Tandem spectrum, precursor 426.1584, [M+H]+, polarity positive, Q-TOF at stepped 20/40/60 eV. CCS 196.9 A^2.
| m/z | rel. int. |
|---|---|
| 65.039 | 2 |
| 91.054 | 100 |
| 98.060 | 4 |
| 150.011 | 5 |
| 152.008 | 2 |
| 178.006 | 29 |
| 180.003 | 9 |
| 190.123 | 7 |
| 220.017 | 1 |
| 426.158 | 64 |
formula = C23H24ClN3O3
smiles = Cc1onc(-c2ccccc2Cl)c1C(=O)NCC1CN(Cc2ccccc2)CCO1
